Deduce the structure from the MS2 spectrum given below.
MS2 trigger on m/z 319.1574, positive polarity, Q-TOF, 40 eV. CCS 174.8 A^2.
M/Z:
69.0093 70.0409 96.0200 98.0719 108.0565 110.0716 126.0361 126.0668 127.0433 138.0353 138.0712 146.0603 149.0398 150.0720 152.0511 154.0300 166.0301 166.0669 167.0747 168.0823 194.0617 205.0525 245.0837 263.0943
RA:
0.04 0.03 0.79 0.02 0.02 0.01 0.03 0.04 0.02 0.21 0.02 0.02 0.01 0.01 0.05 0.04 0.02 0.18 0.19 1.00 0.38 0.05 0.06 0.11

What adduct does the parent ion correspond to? [M+H]+. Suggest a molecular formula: C16H19FN4O2. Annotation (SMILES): CC1CN(C(=O)c2ncn(C(C)(C)C)n2)c2cccc(F)c2O1.
